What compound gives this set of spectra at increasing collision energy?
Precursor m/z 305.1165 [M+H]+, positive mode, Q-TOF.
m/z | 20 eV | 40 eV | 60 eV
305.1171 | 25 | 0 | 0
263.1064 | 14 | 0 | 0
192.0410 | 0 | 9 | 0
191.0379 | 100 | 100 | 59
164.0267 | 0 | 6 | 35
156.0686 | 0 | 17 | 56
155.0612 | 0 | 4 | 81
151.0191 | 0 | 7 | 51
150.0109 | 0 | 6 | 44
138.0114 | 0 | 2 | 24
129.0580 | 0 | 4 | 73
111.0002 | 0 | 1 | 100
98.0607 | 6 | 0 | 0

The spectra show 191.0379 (C10H8ClN2+) as the strongest signal at low energy, with 111.0002 (C6H4Cl+) taking its place at high energy.
fragments: 263.1064 C13H16ClN4+, 191.0379 C10H8ClN2+, 156.0686 C10H8N2+, 155.0612 C10H7N2+, 111.0002 C6H4Cl+
formula: C15H17ClN4O
smiles: C1CN(Cc2ccn(-c3ccc(Cl)cc3)n2)CCC(=O)N1
